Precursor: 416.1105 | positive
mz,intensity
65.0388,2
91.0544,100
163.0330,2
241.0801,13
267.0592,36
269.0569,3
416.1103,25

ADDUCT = [M+H]+
FORMULA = C20H21N3O3S2
NAME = 1-benzyl-N-(3-methyl-1,1-dioxo-1lambda6-thiolan-3-yl)-3-(thiophen-2-yl)-1H-pyrazole-4-carboxamide
SMILES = CC1(NC(=O)c2cn(Cc3ccccc3)nc2-c2cccs2)CCS(=O)(=O)C1
INSTRUMENT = Bruker timsTOF Pro 2
COLLISION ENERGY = stepped 20/40/60 eV
CCS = 199.3
